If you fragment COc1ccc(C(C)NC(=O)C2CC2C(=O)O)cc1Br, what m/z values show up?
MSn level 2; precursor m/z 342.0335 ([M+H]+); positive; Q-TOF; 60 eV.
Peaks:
# above 30% of base peak
91.055 119.049 134.073
# 5-30%
78.047 103.055 104.062 105.070 197.967
CCS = 177.0
